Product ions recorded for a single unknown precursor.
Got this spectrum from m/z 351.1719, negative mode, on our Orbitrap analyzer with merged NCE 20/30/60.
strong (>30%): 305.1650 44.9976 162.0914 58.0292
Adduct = [M+HCOO]-
Neutral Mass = 306.1732
Fragments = 305.1650 C20H21N2O-; 58.0292 C2H4NO-
Neutral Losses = CH2O2 (formic acid from the adduct) to 305.1650
Formula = C20H22N2O
Rdbe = 11
Smiles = Cc1cc2cc(CNC(=O)CCCc3ccccc3)ccc2[nH]1
Name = N-[(2-methyl-1H-indol-5-yl)methyl]-4-phenylbutanamide
